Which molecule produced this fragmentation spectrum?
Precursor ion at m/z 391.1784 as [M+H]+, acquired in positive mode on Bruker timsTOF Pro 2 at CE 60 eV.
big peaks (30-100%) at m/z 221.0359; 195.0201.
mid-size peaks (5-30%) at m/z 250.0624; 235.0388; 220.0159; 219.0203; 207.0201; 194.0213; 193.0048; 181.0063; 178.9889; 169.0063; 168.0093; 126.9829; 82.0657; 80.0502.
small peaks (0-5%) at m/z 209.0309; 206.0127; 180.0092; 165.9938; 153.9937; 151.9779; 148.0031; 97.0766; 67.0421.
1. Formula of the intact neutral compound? C17H25F3N4OS
2. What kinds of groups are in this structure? amide, tertiary amine, piperidine, piperazine, thiazole, trifluoromethyl
3. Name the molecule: 1-(3,5-dimethylpiperidin-1-yl)-2-{4-[5-(trifluoromethyl)-1,3-thiazol-2-yl]piperazin-1-yl}ethan-1-one
4. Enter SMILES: CC1CC(C)CN(C(=O)CN2CCN(c3ncc(C(F)(F)F)s3)CC2)C1
